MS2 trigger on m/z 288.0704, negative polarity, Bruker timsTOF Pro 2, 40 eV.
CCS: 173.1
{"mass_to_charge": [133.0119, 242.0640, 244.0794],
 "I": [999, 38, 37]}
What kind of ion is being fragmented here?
[M-H]-
Candidate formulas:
C8H15N7OS2 (-0.9 ppm), C15H15NO3S (+1.4 ppm), C13H17F2NS2 (+2.2 ppm), C7H20ClN5OS2 (-7.3 ppm); 38 CHNOPSFCl formulas within 10 ppm
Which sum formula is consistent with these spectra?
C15H15NO3S
Annotate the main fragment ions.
244.0794 C14H14NOS-; 242.0640 C14H12NOS-; 133.0119 C8H5S-
What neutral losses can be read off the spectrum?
CO2 (carbon dioxide) to 244.0794; CH2O2 (formic acid (or H2O + CO)) to 242.0640
Which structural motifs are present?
carboxylic acid, amide, benzene ring, thiophene
Annotated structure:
O=C(NC1(C(=O)O)CCCC1)c1ccc2sccc2c1
